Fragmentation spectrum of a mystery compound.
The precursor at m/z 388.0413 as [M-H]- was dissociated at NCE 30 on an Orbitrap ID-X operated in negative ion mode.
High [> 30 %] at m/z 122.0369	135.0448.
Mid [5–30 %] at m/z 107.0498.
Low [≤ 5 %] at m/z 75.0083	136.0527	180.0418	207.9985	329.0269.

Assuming [M-H]-, subtracting the adduct gives 388.0413 + 1.0073 = 389.0486 Da for the neutral.
Accurate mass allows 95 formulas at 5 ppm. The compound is C19H16ClNO4S (-0.7 ppm, 12 rings plus double bonds).
With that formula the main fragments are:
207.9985 C10H7ClNS-, loss of C9H8O4
135.0448 C8H7O2-, loss of C11H8ClNO2S
107.0498 C7H7O-, loss of C12H8ClNO3S
Hence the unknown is Cc1cc(OCc2nc(-c3ccccc3Cl)cs2)ccc1OCC(=O)O, corresponding to C19H16ClNO4S.
